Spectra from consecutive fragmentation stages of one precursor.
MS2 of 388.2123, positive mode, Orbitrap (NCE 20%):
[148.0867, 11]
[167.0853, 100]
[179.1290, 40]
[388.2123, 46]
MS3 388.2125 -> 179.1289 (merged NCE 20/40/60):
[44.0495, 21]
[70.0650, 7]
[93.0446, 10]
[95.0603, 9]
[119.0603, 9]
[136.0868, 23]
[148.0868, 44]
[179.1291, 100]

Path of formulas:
C23H26N5O+ -(C14H11NO)-> C9H15N4+
Adduct	[M+H]+
Formula	C23H25N5O
Smiles	Cc1ccc(N2CC(N(C)C(=O)NC(c3ccccc3)c3ccccc3)C2)nn1
